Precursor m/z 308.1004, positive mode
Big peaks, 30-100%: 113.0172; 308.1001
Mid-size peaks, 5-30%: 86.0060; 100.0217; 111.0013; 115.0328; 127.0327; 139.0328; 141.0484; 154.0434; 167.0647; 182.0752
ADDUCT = [M+H]+
FORMULA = C13H17N5S2
FRAGMENTS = 182.0752 C8H12N3S+; 141.0484 C6H9N2S+; 139.0328 C6H7N2S+; 127.0327 C5H7N2S+; 113.0172 C4H5N2S+
SMILES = c1csc(N2CCCN(c3nc(C4CC4)ns3)CC2)n1
INSTRUMENT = Bruker timsTOF Pro 2
COLLISION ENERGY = stepped 20/40/60 eV
CCS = 160.6
